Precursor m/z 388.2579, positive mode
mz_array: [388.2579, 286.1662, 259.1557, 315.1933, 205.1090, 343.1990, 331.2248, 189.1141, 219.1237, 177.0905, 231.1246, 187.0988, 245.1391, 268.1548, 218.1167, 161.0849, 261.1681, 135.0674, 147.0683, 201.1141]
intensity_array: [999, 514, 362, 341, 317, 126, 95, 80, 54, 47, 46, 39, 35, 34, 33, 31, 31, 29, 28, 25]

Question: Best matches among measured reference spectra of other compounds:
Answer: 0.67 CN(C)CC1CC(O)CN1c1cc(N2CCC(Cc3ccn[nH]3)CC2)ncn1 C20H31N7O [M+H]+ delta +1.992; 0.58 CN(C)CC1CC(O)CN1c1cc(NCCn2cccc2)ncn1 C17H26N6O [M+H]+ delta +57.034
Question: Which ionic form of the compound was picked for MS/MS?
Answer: [M+H]+
Question: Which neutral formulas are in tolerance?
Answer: C19H37ClF3NO (-2.5 ppm), C18H29N9O (+2.9 ppm), C18H37N5S2 (+4.1 ppm), C20H38ClN3S (+8.1 ppm), C11H34N9O4P (+9.0 ppm); 31 CHNOPSFCl formulas within 10 ppm
Question: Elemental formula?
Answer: C18H29N9O
Question: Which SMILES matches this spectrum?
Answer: CN(C)CC1CC(O)CN1c1cc(N2CCC(c3nnnn3C)CC2)ncn1
Question: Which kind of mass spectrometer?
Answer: Bruker timsTOF Pro 2
Question: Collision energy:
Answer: stepped 20/40/60 eV
Question: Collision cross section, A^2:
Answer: 192.2
